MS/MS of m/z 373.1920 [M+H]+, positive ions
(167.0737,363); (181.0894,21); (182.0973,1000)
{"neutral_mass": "372.1838", "candidate_formulas": "C11H23F3N8O3 (+0.5 ppm), C24H24N2O2 (+2.5 ppm), C20H20N8 (+9.8 ppm); 70 CHNOPSFCl formulas within 10 ppm", "formula": "C24H24N2O2", "rdbe": "14", "smiles": "Cc1ccc(C(NC(=O)COc2ccc3c(c2)CCC3)c2ccccn2)cc1", "instrument": "Bruker timsTOF Pro 2", "collision_energy": "40 eV", "ccs": "196.5"}
